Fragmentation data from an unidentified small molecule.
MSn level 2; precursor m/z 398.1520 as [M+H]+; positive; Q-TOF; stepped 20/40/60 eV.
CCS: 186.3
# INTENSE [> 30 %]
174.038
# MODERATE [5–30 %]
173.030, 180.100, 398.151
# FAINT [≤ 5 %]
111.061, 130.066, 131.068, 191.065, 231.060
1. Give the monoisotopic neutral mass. 397.1436
2. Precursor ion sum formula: C19H23F3N3OS+
3. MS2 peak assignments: 180.100 C8H13F3N+
4. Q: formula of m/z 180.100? C8H13F3N+
5. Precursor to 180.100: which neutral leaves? C11H10N2OS
6. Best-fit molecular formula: C19H22F3N3OS
7. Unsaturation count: 9
8. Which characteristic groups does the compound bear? amide, secondary amine, benzene ring, thiazole, trifluoromethyl
9. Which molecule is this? N-[phenyl(1,3-thiazol-2-yl)methyl]-2-{[2-(trifluoromethyl)cyclohexyl]amino}acetamide
10. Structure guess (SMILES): O=C(CNC1CCCCC1C(F)(F)F)NC(c1ccccc1)c1nccs1
